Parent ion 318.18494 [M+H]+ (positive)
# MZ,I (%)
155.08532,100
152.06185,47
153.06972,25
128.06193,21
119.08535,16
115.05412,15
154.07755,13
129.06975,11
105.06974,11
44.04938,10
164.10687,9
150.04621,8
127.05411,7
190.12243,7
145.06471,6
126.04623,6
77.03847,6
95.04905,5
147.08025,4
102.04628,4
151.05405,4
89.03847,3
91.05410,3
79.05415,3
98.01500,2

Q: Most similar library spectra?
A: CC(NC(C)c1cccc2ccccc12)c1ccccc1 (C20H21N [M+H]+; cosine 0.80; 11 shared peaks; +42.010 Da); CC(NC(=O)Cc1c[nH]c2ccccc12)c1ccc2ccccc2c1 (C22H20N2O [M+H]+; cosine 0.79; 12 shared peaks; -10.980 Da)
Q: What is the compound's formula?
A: C22H23NO
Q: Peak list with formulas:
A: 155.08532 C12H11+, 153.06972 C12H9+, 152.06185 C12H8+, 128.06193 C10H8+, 119.08535 C9H11+
Q: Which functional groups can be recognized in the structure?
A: amide; benzene ring
Q: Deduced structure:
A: Cc1cccc(CCC(=O)NC(C)c2cccc3ccccc23)c1
Q: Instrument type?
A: Orbitrap ID-X, MSn scans merged into one pseudo-MS2
Q: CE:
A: stepped or merged NCE 15/20/30/40/60
